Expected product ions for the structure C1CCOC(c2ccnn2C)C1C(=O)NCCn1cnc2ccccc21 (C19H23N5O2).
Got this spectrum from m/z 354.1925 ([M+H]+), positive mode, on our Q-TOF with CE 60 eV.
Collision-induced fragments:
95.0606(100) [C5H7N2+]; 98.0604(74) [C5H8NO+]; 119.0607(45) [C7H7N2+]
126.0557(20) [C6H8NO2+]; 147.0918(20) [C9H11N2+]; 174.1024(28) [C10H12N3+]
192.1142(23) [C10H14N3O+]
CCS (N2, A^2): 176.1
